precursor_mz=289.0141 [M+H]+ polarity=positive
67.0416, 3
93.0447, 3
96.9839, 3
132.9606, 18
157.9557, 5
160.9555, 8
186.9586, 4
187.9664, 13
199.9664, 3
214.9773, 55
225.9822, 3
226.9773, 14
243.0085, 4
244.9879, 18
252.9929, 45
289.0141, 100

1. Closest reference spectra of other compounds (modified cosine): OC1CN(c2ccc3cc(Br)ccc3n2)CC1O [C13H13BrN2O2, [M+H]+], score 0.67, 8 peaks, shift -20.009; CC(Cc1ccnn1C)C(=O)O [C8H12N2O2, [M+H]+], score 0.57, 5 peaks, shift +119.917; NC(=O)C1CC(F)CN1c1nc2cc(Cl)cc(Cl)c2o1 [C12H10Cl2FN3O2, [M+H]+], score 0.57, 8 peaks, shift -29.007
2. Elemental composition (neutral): C11H10Cl2N2O3
3. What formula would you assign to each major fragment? 252.9929 C11H7Cl2N2O+, 244.9879 C9H7Cl2N2O2+, 243.0085 C10H9Cl2N2O+, 226.9773 C9H5Cl2N2O+, 214.9773 C8H5Cl2N2O+, 187.9664 C7H4Cl2NO+, 186.9586 C7H3Cl2NO+, 157.9557 C6H2Cl2N+
4. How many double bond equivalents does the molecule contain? 7
5. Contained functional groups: alcohol, benzene ring, pyrrolidine, aryl chloride
6. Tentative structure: OC1CN(c2nc3cc(Cl)cc(Cl)c3o2)CC1O
7. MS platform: Orbitrap ID-X, MSn scans merged into one pseudo-MS2
8. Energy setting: merged NCE 20/40/45/60
